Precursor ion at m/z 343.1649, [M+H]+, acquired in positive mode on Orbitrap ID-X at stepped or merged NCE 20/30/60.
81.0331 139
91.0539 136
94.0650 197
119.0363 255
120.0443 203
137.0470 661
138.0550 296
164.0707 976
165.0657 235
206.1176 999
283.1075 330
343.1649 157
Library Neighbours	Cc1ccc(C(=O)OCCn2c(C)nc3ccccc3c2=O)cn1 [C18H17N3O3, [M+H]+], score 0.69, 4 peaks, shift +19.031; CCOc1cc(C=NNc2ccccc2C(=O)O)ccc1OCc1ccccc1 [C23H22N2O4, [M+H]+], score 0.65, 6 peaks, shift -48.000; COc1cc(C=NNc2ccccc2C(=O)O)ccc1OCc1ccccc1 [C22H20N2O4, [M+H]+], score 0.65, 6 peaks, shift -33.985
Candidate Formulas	C19H22N2O4 (-1.0 ppm), C19H28ClFS (-2.4 ppm), C10H21F3N8S (+4.2 ppm); 28 CHNOPSFCl formulas within 5 ppm
Formula	C19H22N2O4
Fragments	206.1176 C12H16NO2+, 164.0707 C9H10NO2+, 137.0470 C7H7NO2+
Groups	carboxylic acid, aniline nitrogen, benzene ring
Smiles	CCOc1cc(C=NNc2ccccc2C(=O)O)ccc1OC(C)C
